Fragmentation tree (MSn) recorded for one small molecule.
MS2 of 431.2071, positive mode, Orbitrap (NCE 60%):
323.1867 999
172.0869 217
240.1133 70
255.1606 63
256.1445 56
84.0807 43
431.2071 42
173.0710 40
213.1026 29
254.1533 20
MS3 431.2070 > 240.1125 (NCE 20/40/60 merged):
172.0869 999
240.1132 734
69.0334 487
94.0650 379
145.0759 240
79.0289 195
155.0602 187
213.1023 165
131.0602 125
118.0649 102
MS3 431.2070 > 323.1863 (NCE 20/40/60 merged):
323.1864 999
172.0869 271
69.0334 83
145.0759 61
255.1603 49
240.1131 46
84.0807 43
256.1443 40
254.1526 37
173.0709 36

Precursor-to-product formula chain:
C25H27N4O3+ -(C11H13NO2)-> C14H14N3O+
C25H27N4O3+ -(C6H4O2)-> C19H23N4O+
- What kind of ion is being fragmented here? [M+H]+
- Empirical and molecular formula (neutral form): C25H26N4O3
- Connectivity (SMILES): CC1Oc2ccccc2OC1C(=O)Nc1ccc(-c2ccc(N3CCCCC3)nn2)cc1
